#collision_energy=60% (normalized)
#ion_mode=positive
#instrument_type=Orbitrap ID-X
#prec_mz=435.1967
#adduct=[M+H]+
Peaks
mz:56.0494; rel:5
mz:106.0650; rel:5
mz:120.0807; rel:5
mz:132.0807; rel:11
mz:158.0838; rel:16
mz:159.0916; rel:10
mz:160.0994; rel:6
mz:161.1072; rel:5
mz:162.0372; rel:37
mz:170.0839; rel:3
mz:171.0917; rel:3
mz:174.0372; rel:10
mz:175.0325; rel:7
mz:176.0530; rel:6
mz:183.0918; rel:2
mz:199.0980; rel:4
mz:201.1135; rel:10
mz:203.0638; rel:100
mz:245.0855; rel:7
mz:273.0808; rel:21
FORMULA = C23H26N6OS
SMILES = Cc1ccc(N2CCn3c(SCC(=O)N4CCN(c5ccccc5)CC4)nnc32)cc1
